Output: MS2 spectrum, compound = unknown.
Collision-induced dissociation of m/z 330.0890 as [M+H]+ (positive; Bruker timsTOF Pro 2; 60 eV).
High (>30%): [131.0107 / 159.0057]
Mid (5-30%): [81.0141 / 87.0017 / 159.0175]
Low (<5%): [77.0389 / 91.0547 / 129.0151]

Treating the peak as [M+H]+ leaves a neutral of 330.0890 - 1.0073 = 329.0817 Da.
10 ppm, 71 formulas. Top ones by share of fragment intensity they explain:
C9H12FN9O2S -0.4 ppm, 100%
C11H15F4N3O2S -1.2 ppm, 100%
C14H14F3N3OS +2.3 ppm, 100%
C12H16F4NO3P +4.0 ppm, 100%
C14H17F2N3S2 -4.5 ppm, 100%
C14H17F2N3S2 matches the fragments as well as C14H14F3N3OS; still, the formula is C14H14F3N3OS (+2.3 ppm, RDBE 8).
Candidate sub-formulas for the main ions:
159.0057 C7H2F3O+, loss of C7H13N3S
131.0107 C6H2F3+, loss of C8H13N3OS
87.0017 C2H3N2S+, loss of C12H12F3NO
77.0389 C6H5+, loss of C8H10F3N3OS; phenyl
Explained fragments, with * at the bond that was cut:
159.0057 *C(=O)c1ccc(F)c(F)c1F
131.0107 *c1ccc(F)c(F)c1F
87.0017 *c1nnc(*)s1
Identification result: N-[(5-tert-butyl-1,3,4-thiadiazol-2-yl)methyl]-2,3,4-trifluorobenzamide (C14H14F3N3OS) with SMILES CC(C)(C)c1nnc(CNC(=O)c2ccc(F)c(F)c2F)s1.
